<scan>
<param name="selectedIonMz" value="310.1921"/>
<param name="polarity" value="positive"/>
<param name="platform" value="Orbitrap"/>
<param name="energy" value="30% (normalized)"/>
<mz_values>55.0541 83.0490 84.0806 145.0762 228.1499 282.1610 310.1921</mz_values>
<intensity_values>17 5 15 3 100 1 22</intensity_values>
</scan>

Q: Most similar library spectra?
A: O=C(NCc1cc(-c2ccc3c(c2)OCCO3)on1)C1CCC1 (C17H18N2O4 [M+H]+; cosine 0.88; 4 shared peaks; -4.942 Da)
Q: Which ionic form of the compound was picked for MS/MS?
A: [M+H]+
Q: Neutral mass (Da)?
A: 309.1841
Q: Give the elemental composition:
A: C19H23N3O
Q: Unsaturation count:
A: 10
Q: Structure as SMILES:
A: n1cc(C2CCN(C(=O)C3CCC3)CC2)cn1-c1ccccc1
Q: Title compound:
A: 1-CYCLOBUTANECARBONYL-4-(1-PHENYL-1H-PYRAZOL-4-YL)PIPERIDINE
